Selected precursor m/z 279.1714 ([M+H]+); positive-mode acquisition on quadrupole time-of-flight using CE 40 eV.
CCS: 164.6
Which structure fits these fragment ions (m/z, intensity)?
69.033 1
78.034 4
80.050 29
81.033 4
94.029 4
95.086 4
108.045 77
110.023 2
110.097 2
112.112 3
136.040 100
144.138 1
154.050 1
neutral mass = 278.1630
candidate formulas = C13H27O4P (-2.1 ppm), C15H22N2O3 (+3.9 ppm), C10H23ClN6O (+7.0 ppm); 13 CHNOPSFCl formulas within 10 ppm
formula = C15H22N2O3
fragments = 136.040 C7H6NO2+, 108.045 C6H6NO+, 94.029 C5H4NO+, 80.050 C5H6N+, 78.034 C5H4N+
smiles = COCC1(C)CCN(C(=O)c2ncoc2C2CC2)CC1
